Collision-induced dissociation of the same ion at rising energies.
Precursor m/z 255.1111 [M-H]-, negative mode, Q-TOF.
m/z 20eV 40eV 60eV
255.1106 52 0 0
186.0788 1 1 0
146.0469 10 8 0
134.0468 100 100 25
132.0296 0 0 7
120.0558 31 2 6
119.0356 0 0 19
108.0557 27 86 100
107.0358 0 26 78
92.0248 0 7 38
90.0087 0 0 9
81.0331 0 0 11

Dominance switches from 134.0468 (C5H4N5-) to 108.0557 (C5H6N3-) across the collision energy range.
Predicted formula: C11H12N8
Deduced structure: c1n[nH]c(C2CCCN2c2ncnc3[nH]ncc23)n1
